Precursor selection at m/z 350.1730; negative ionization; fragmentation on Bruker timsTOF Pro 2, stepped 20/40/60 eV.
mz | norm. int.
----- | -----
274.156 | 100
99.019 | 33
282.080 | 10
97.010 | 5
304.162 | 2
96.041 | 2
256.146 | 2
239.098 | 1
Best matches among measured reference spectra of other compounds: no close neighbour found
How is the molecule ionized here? [M+HCOO]-
Q: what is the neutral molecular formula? C16H23N3O3
Q: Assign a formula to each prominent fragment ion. 274.156 C15H20N3O2-, 99.019 C3H3N2O2-
Putative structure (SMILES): CC1(c2ccccc2)CCN(C(=O)C(CO)NC(N)=O)CC1
